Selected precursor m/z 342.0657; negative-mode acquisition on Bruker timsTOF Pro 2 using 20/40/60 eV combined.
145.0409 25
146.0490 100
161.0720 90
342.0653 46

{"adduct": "[M-H]-", "neutral_mass": "343.0724", "candidate_formulas": "C11H19Cl2F4NO2 (+0.2 ppm), C17H14ClN3O3 (+1.8 ppm), C13H18ClF3NO2P (+4.1 ppm), C11H21NO7S2 (-8.6 ppm); 94 CHNOPSFCl formulas within 10 ppm", "formula": "C17H14ClN3O3", "smiles": "COc1ccc(NC(=O)c2cc(-c3cccc(Cl)c3)no2)c(C)n1"}
